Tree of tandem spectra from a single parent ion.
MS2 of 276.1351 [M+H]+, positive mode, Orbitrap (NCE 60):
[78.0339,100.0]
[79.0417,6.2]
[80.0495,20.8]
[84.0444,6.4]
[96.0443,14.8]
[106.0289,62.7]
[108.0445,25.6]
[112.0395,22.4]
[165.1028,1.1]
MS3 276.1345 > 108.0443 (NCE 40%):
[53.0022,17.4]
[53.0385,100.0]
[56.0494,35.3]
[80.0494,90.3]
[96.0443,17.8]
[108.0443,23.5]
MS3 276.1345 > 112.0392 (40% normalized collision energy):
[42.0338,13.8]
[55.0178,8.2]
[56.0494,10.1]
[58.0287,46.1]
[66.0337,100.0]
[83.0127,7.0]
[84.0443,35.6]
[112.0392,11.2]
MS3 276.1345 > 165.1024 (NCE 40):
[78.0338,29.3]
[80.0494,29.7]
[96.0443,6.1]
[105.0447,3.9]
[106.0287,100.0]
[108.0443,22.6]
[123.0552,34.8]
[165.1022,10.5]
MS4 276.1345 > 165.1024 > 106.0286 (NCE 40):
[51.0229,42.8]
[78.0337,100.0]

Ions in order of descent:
C14H18N3O3+ -(C8H12N2O2)-> C6H6NO+
C14H18N3O3+ -(C9H12N2O)-> C5H6NO2+
C14H18N3O3+ -(C5H5NO2)-> C9H13N2O+ -(C3H9N)-> C6H4NO+
MolecularFormula: C14H17N3O3
Elucidated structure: c1ncccc1C(=O)N(CCC)C1CC(=O)N(C)C1=O
